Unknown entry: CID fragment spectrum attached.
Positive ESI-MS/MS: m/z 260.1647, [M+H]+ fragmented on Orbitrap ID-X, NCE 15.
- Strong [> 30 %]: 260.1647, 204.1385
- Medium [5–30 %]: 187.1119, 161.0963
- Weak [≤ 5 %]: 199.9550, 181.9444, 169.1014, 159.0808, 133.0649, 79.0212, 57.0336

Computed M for [M+H]+: 260.1647 - 1.0073 = 259.1574
Within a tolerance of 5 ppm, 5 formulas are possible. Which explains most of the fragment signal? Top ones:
C16H21NO2 +0.8 ppm, 95%
C6H19F2N7O2 +2.3 ppm, 5%
C13H22FNO3 -3.7 ppm, 1%
C11H22ClN5 +4.1 ppm, 2%
Checked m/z 204.1385 again - fits C13H18NO+ under C16H21NO2, nothing fits under C6H19F2N7O2.
Record: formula C16H21NO2; mass accuracy +0.8 ppm; RDBE 7; chosen by fragment support.
Here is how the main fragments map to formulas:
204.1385 C13H18NO+, loss of C3H4O
187.1119 C13H15O+, loss of C3H7NO
161.0963 C11H13O+, loss of C5H9NO
Pieces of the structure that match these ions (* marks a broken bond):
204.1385 *NCCC1CCc2ccc3c(c21)CCO3
187.1119 *CCC1CCc2ccc3c(c21)CCO3
161.0963 *C1CCc2ccc3c(c21)CCO3
Pretty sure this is Ramelteon, C16H21NO2, SMILES CCC(=O)NCCC1CCc2ccc3c(c21)CCO3.
